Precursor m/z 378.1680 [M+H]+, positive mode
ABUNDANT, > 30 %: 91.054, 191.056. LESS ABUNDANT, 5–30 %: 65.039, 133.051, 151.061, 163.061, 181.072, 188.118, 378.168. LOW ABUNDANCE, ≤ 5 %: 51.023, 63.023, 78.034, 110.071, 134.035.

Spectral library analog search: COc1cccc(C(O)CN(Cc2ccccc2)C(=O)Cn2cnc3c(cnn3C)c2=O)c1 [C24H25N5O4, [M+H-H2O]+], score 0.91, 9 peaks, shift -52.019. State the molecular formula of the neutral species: C19H19N7O2. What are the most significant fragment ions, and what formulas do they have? 191.056 C8H7N4O2+, 188.118 C11H14N3+, 163.061 C7H7N4O+, 151.061 C6H7N4O+, 134.035 C6H4N3O+, 133.051 C6H5N4+, 91.054 C7H7+. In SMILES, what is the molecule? Cc1cc(NC(=O)Cn2cnc3c(cnn3C)c2=O)n(Cc2ccccc2)n1. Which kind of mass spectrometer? Orbitrap ID-X, MSn scans merged into one pseudo-MS2. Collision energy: NCE 20/30/40/60 merged.
